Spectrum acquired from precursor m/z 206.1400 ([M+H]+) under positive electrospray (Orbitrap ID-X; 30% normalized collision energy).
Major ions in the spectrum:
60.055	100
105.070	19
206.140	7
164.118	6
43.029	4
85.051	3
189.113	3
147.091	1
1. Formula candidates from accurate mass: C10H15N5 (-0.1 ppm)
2. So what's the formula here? C10H15N5
3. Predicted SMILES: NC(N)=NC(N)=NCCc1ccccc1
4. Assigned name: Phenformin
